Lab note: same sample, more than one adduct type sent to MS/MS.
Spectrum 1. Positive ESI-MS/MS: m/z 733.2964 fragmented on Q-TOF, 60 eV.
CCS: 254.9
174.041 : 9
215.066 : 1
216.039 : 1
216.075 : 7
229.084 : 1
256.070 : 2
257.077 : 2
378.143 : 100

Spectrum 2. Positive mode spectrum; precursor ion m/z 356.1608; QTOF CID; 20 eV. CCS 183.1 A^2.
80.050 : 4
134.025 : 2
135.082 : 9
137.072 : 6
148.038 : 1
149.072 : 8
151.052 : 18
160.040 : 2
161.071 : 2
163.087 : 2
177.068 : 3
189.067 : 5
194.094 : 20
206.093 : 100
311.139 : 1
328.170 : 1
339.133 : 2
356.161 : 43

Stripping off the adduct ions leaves 355.1536 from 733.2964 as [2M+Na]+, 355.1535 from 356.1608 as [M+H]+.
1. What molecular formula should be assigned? C19H21N3O4
2. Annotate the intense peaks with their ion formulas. from the [M+H]+ precursor, 206.093 C10H12N3O2+, 194.094 C9H12N3O2+, 151.052 C7H7N2O2+, 149.072 C8H9N2O+, 135.082 C9H11O+
3. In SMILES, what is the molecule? Cc1ccc(OCC(=O)N2CC3CC2C3c2ocnc2C(N)=O)cc1C
